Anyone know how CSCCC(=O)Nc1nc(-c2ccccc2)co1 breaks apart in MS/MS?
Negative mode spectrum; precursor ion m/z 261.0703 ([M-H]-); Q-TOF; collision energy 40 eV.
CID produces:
185.0345 / 8
159.0561 / 100
158.0483 / 46
143.0266 / 4
131.0607 / 9
116.0503 / 59
102.0347 / 6
Ion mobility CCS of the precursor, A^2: 165.2
